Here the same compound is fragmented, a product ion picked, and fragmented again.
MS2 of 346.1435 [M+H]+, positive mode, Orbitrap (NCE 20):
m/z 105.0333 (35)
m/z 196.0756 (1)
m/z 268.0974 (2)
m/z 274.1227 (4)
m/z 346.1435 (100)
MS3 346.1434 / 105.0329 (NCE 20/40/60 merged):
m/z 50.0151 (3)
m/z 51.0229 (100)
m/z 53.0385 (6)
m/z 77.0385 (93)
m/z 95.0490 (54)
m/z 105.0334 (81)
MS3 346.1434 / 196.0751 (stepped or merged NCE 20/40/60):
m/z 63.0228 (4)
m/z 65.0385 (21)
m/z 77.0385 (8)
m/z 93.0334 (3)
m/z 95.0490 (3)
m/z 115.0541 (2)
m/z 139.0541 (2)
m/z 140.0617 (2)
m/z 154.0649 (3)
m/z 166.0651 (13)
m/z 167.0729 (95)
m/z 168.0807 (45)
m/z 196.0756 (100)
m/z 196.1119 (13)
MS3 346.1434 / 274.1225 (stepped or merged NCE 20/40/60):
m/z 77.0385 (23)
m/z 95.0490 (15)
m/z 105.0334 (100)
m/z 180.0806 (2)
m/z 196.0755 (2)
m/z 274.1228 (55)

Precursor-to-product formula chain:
C22H20NO3+, minus C15H15NO2 gives C7H5O+
C22H20NO3+, minus C9H10O2 gives C13H10NO+
C22H20NO3+, minus C3H4O2 gives C19H16NO+
1. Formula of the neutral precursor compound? C22H19NO3
2. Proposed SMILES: c1ccccc1C(=O)N(c1ccccc1)c1ccc(C(=O)OCC)cc1
3. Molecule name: ethyl 4-(benzoylanilino)benzoate
